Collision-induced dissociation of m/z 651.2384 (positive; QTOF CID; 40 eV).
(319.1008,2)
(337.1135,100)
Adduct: [2M+Na]+. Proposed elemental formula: C15H17F3N2O2.
